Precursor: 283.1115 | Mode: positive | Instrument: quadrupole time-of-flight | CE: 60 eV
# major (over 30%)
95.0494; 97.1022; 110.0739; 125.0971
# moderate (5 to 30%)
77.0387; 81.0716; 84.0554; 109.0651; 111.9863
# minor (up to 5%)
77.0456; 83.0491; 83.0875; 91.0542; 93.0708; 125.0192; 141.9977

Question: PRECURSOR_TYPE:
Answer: [M+H]+
Question: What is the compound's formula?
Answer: C13H18N2O3S
Question: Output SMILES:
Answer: CC1(C)C(C(=O)NCc2nc(C(=O)O)cs2)C1(C)C
